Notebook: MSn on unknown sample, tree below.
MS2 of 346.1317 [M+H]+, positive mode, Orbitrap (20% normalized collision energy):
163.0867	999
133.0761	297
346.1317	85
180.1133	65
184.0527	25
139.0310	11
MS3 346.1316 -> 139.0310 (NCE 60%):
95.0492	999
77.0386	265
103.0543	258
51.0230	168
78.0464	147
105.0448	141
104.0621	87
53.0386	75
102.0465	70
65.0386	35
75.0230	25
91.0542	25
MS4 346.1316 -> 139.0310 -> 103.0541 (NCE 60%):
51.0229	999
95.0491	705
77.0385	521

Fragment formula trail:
C18H21ClN3O2+ -(C10H13N3O2)-> C8H8Cl+ -(ClH)-> C8H7+
Anyone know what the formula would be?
C18H20ClN3O2
Best-matching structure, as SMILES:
O=C(CCc1cccc(Cl)c1)NC1(c2ncccn2)CCOCC1
